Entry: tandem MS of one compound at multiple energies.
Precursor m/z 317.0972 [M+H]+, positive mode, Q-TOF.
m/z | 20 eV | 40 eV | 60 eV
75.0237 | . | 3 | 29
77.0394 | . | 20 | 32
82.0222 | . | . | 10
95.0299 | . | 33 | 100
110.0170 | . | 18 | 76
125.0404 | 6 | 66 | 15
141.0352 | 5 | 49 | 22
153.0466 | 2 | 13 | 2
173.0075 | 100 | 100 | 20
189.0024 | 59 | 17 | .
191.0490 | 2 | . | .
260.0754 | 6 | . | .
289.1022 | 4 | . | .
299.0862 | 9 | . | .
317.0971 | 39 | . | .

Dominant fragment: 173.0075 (C7H6FO2S+) at low energy, 95.0299 (C6H4F+) at high energy.
- Peak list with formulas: 189.0024 C7H6FO3S+; 173.0075 C7H6FO2S+; 125.0404 C7H6FO+; 110.0170 C6H3FO+; 95.0299 C6H4F+; 82.0222 C5H3F+
- Candidate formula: C13H17FN2O4S
- Suggested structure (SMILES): COc1ccc(S(=O)(=O)NC2C(=O)NCC2(C)C)cc1F
